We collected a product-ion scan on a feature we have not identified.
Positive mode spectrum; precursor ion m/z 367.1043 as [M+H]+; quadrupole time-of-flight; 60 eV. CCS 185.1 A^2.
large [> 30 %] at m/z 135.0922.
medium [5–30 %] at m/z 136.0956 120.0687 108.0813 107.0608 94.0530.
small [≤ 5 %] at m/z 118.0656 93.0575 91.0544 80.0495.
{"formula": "C16H16F2N4O2S", "groups": "nitrile; sulfonamide; benzene ring; imidazole; aryl fluoride", "smiles": "CN(Cc1cn2c(n1)CCCC2)S(=O)(=O)c1c(F)cc(C#N)cc1F"}
